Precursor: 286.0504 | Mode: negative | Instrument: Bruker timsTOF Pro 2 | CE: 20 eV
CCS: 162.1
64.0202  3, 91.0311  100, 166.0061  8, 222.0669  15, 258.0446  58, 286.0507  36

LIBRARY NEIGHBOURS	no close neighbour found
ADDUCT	[M-H]-
FORMULA	C13H10ClN5O
SMILES	Cc1cc(Cl)ccc1NC(=O)c1ccc2nnnn2c1
